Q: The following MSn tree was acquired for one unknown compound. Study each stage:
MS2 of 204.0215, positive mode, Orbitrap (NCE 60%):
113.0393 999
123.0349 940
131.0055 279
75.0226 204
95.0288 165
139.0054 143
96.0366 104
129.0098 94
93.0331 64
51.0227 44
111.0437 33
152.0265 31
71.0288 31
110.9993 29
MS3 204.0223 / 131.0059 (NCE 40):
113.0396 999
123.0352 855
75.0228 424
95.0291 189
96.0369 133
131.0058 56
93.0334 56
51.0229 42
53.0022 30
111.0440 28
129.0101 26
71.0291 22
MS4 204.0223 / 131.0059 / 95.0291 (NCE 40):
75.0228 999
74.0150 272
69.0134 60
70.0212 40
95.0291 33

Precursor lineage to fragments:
C8H8ClFNO2+, minus C2H3NO2 gives C6H5ClF+, minus ClH gives C6H4F+
1. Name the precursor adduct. [M+H]+
2. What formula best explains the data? C8H7ClFNO2
3. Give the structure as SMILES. c1cc(C(N)C(=O)O)cc(F)c1Cl
